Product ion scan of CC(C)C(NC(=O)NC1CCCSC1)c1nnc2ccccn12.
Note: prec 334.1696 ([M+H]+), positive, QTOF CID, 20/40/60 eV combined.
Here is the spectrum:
(72.081 4); (93.045 18); (101.042 8); (120.056 37); (174.103 100); (191.130 23); (217.109 25); (334.170 18)
CCS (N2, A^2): 184.8
